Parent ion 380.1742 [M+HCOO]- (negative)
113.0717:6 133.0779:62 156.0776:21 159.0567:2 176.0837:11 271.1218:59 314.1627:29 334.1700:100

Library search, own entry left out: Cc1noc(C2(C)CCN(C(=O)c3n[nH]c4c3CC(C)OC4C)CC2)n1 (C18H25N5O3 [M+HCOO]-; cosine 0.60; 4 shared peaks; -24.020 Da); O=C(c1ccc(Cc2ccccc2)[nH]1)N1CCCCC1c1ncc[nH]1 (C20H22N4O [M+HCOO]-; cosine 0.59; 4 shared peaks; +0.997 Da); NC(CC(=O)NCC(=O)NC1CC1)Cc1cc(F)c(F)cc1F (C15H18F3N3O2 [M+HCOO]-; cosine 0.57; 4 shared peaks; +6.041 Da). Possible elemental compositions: C16H22FN5O2 (+0.7 ppm), C13H23F2N5O3 (-2.7 ppm), C14H27FN3O3P (-4.2 ppm); 25 CHNOPSFCl formulas within 10 ppm. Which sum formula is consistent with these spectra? C16H22FN5O2. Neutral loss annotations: CH2O2 (formic acid from the adduct) to 334.1700. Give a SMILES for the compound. c12ccccc1n(C)nc2CCNC(=O)NC(C)C(=O)NCCF. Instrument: Bruker timsTOF Pro 2. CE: 20 eV. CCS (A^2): 190.3.
